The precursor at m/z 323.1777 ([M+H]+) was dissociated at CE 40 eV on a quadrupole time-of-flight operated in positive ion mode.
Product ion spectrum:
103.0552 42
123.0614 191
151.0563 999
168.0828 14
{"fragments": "151.0563 C9H8FO+, 123.0614 C8H8F+", "formula": "C17H23FN2O3", "groups": "urea; benzene ring; aryl fluoride", "smiles": "C=CCC(CC)NC(=O)NCCc1cc(F)cc2c1OCOC2"}
